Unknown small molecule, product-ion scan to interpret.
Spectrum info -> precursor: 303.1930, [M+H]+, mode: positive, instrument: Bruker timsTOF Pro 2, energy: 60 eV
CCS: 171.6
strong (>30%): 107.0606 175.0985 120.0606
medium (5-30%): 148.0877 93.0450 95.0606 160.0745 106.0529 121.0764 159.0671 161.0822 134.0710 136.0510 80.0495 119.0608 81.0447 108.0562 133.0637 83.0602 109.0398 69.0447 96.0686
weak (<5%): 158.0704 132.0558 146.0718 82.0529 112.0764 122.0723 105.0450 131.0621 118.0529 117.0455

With [M+H]+ as the ion type, we get M = 303.1930 - 1.0073 = 302.1857.
16 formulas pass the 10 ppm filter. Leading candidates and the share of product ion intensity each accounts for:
C15H22N6O +0.7 ppm, 82%
C12H23FN6O2 -3.1 ppm, 50%
C13H27N4O2P -4.8 ppm, 54%
C14H26N2O5 +5.1 ppm, 13%
C15H27FN2OS +9.6 ppm, 54%
Taking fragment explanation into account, C15H22N6O ranks highest (+0.7 ppm; RDBE 8).
Proposed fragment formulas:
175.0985 C9H11N4+, loss of C6H12N2O
161.0822 C8H9N4+, loss of C7H14N2O
159.0671 C8H7N4+, loss of C7H16N2O
136.0510 C6H6N3O+, loss of C9H17N3
121.0764 C7H9N2+, loss of C8H14N4O
107.0606 C6H7N2+, loss of C9H16N4O
95.0606 C5H7N2+, loss of C10H16N4O
93.0450 C5H5N2+, loss of C10H18N4O
80.0495 C5H6N+, loss of C10H17N5O
Each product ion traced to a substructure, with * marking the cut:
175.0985 *C(c1nccn1C)c1nccn1C
Record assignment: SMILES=Cn1ccnc1C(NC(=O)N1CCCCC1)c1nccn1C; formula=C15H22N6O
